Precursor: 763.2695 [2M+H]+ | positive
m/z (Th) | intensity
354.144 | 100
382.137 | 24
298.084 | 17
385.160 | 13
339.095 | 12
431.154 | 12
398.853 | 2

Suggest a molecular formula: C18H18F3N3O3. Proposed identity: 3,3-dimethyl-4-{5-methyl-2-[3-(trifluoromethyl)phenyl]-1,3-oxazole-4-carbonyl}piperazin-2-one. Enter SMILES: Cc1oc(-c2cccc(C(F)(F)F)c2)nc1C(=O)N1CCNC(=O)C1(C)C. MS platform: Bruker timsTOF Pro 2. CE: 40 eV. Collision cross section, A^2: 277.3.
